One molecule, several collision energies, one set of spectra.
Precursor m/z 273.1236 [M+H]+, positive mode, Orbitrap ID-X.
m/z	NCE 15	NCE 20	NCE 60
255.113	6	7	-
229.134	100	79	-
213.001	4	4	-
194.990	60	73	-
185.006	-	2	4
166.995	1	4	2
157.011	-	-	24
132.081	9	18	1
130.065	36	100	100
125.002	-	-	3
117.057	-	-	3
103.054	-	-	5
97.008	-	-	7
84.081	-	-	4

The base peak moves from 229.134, C14H17N2O+, at the lowest energy to 130.065, C9H8N+, at the highest.
Assign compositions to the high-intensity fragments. 229.134 C14H17N2O+; 132.081 C9H10N+; 130.065 C9H8N+
What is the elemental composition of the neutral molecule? C15H16N2O3
Resolved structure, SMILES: C(=O)(Cn1cc(C(=O)O)c2ccccc21)N1CCCC1
